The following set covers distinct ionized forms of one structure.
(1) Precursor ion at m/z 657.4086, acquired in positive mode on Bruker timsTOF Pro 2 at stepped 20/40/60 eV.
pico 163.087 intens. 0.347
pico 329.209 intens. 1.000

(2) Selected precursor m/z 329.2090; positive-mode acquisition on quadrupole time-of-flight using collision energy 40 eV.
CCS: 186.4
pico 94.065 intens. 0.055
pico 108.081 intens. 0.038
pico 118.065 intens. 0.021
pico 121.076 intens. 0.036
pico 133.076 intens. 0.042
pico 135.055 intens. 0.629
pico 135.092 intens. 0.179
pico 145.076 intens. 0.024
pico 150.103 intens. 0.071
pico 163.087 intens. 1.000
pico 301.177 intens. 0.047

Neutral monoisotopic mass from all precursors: 328.2007 from 657.4086 as [2M+H]+; 328.2017 from 329.2090 as [M+H]+.
formula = C17H24N6O
fragments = from the [2M+H]+ precursor, 329.209 C17H25N6O+, 163.087 C9H11N2O+
smiles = C1CCCc2nnc(CNC(=O)c3cn(C)nc3C3CCC3)n2C1
